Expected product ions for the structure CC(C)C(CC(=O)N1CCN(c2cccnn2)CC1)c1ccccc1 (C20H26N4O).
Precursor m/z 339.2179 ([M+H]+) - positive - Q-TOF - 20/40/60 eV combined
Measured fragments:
|| peak_mz || Abund ||
|| 83.0612 || 22 ||
|| 91.0550 || 411 ||
|| 105.0705 || 36 ||
|| 122.0721 || 213 ||
|| 133.1018 || 109 ||
|| 148.0876 || 86 ||
|| 165.1141 || 999 ||
|| 339.2183 || 692 ||
